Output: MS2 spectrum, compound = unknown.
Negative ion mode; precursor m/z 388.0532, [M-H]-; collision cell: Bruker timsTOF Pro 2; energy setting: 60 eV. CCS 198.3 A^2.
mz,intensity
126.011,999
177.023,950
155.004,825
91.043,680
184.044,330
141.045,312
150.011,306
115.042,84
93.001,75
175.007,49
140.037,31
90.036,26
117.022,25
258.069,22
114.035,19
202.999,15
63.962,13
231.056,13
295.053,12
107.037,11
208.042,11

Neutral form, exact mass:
389.0601
Which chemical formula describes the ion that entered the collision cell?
C18H15ClN3O3S-
Fragment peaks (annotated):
184.044 C8H10NO2S-, 177.023 C9H6ClN2-, 175.007 C9H4ClN2-, 141.045 C9H5N2-, 93.001 C2H5O2S-, 91.043 C6H5N-
Fragment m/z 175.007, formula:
C9H4ClN2-
Which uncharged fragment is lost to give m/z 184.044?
C10H5ClN2O
What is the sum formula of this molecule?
C18H16ClN3O3S
Double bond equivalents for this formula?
12
Which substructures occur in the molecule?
amide, benzene ring, pyrazole, aryl chloride
Translate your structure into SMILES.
CCS(=O)(=O)c1cccc(NC(=O)c2cnn(-c3cccc(Cl)c3)c2)c1
Structure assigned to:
1-(3-chlorophenyl)-N-[3-(ethanesulfonyl)phenyl]-1H-pyrazole-4-carboxamide
